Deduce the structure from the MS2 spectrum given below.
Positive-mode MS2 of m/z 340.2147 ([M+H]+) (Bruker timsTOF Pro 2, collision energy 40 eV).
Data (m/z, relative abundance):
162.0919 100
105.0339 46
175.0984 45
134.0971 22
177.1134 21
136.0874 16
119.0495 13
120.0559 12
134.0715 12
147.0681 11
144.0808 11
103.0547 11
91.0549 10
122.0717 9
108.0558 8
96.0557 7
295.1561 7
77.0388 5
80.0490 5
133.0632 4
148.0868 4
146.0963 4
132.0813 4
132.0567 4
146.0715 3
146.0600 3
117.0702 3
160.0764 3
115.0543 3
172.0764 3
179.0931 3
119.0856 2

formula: C19H25N5O
name: dimethyl({4-[4-(pyridazin-3-yl)-1,4-diazepane-1-carbonyl]phenyl}methyl)amine
smiles: CN(C)Cc1ccc(C(=O)N2CCCN(c3cccnn3)CC2)cc1
